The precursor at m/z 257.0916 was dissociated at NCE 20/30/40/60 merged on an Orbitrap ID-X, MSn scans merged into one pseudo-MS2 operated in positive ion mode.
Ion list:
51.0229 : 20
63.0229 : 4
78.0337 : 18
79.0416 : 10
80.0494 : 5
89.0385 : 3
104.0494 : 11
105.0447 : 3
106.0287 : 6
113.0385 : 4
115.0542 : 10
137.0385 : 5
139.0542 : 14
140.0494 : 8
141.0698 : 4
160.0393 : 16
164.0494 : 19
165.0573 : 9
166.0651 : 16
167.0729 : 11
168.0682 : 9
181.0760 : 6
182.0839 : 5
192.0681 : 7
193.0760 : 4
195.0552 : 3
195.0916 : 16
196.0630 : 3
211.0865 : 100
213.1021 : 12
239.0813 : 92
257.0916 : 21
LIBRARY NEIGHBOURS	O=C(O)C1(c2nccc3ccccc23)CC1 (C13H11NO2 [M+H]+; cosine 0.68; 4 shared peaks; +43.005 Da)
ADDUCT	[M+H]+
CANDIDATE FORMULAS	C11H16ClF3O (+0.6 ppm), C10H16F3O2P (+1.3 ppm), C14H12N2O3 (-1.8 ppm), C6H14ClFN6O2 (-3.0 ppm); 12 CHNOPSFCl formulas within 5 ppm
FORMULA	C14H12N2O3
FRAGMENTS	239.0813 C14H11N2O2+; 213.1021 C13H13N2O+; 211.0865 C13H11N2O+; 195.0916 C13H11N2+; 160.0393 C9H6NO2+; 104.0494 C7H6N+; 79.0416 C5H5N+; 78.0337 C5H4N+
NEUTRAL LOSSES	H2O (water) to 239.0813; CO2 (carbon dioxide) to 213.1021; CH2O2 (formic acid (or H2O + CO)) to 211.0865
SMILES	c1(C(=O)Nc2c(C)cccc2C(=O)O)ccncc1
NAME	3-methyl-2-(pyridine-4-amido)benzoic acid
